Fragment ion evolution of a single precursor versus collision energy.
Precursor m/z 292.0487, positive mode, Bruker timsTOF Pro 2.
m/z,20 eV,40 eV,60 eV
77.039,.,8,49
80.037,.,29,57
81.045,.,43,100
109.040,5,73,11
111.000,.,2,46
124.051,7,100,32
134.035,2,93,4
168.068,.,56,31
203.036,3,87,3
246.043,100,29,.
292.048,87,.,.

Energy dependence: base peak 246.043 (C12H9ClN3O+) at low CE -> 81.045 (C4H5N2+) at high CE.
Precursor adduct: [M+H]+. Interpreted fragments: 246.043 C12H9ClN3O+; 134.035 C6H4N3O+; 124.051 C5H6N3O+; 111.000 C6H4Cl+; 109.040 C5H5N2O+; 81.045 C4H5N2+; 80.037 C4H4N2+; 77.039 C6H5+. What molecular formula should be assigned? C13H10ClN3O3. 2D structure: O=C(NC(C(=O)O)c1ccc(Cl)cc1)c1ccnnc1. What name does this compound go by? 2-(4-chlorophenyl)-2-[(pyridazin-4-yl)formamido]acetic acid.
